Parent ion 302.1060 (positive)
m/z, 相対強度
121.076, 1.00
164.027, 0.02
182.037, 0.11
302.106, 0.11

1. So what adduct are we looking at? [M+H]+
2. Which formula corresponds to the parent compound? C16H16ClN3O
3. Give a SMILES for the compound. c1(Cl)ccc(NCC)c(C(=O)N2CCc3cnccc32)c1
4. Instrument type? Bruker timsTOF Pro 2
5. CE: 20 eV
6. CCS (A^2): 174.3
